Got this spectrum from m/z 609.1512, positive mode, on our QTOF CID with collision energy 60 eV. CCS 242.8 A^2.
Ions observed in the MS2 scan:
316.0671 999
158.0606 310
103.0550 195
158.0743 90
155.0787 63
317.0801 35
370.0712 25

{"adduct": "[2M+Na]+", "formula": "C16H11N3O3", "precursor_ion": "C32H22N6NaO6+", "fragments": "158.0606 C10H8NO+", "rdbe": "13", "smiles": "O=c1oc2cccnc2n1Cc1ncc(-c2ccccc2)o1", "name": "3-[(5-phenyl-1,3-oxazol-2-yl)methyl]-2H,3H-[1,3]oxazolo[4,5-b]pyridin-2-one"}
